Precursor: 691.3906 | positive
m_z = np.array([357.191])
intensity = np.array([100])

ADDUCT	[2M+Na]+
FORMULA	C17H26N4O3
PRECURSOR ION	C34H52N8NaO6+
INSTRUMENT	Bruker timsTOF Pro 2
COLLISION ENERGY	20 eV
CCS	259.1
